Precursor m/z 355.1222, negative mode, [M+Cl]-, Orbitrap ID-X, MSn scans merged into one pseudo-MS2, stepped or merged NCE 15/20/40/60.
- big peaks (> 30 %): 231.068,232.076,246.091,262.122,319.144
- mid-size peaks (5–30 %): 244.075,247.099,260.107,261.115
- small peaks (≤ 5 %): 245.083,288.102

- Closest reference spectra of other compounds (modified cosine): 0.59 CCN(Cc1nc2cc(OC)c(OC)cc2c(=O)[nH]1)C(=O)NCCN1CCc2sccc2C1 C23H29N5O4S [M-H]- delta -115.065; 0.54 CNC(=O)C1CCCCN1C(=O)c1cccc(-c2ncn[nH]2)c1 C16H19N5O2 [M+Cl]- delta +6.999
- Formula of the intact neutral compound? C20H20N2O2
- Note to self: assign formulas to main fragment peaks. 288.102 C19H14NO2-; 262.122 C18H16NO-
- Proposed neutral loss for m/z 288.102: CH6ClN
- Predicted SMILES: COc1cccc(-c2[nH]c3ccccc3c2C2CCC(=O)N2C)c1
